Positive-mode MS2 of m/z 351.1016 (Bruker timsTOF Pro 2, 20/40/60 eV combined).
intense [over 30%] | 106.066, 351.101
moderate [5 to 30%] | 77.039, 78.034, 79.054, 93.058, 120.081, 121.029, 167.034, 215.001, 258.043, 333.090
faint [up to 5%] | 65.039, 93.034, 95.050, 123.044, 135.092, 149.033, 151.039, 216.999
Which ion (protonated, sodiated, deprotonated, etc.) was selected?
[M+H]+
State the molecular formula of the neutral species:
C16H18N2O5S
Parent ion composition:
C16H19N2O5S+
Which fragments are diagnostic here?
77.039 = phenyl
Translate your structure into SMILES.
COc1ccc(C(=O)O)cc1S(=O)(=O)N(C)CCc1cccnc1
Record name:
4-methoxy-3-{methyl[2-(pyridin-3-yl)ethyl]sulfamoyl}benzoic acid
